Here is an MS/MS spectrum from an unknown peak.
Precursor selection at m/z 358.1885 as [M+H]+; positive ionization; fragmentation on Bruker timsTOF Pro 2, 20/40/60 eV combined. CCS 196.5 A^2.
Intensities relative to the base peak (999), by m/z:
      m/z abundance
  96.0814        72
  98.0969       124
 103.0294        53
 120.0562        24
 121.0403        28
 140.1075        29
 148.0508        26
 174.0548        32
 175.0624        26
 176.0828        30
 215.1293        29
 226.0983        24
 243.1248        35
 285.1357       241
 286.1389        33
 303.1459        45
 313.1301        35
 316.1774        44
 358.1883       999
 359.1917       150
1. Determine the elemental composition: C18H23N5O3
2. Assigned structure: CC(=O)NC(c1nc(-c2ccc(C(=O)N(C)C)nc2)no1)C1CCCC1
